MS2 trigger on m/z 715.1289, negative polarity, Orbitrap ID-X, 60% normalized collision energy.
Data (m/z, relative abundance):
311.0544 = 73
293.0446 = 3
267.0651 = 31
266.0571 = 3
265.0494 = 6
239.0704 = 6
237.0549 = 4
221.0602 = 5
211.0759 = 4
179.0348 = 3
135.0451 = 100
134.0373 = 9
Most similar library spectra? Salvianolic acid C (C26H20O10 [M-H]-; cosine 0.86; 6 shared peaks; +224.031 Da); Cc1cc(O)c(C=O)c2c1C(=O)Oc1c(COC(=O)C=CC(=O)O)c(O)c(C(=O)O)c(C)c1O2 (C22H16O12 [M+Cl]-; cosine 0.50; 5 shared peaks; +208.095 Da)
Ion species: [M-H]-
Empirical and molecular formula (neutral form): C36H28O16
What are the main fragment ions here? 311.0544 C17H11O6-, 267.0651 C16H11O4-, 239.0704 C15H11O3-, 135.0451 C8H7O2-, 134.0373 C8H6O2-
Hydrogen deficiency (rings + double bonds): 23
Predicted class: Phenylpropanoids and polyketides > 2-arylbenzofuran flavonoids
Can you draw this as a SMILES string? C(c1ccc(O)c(O)c1)C(OC(=O)c1c(-c2ccc(O)c(O)c2)oc2c(O)cc(C=CC(=O)OC(Cc3ccc(O)c(O)c3)C(=O)O)cc12)C(=O)O
Structure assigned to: Schizotenuin A
Typical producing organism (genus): Lycopus
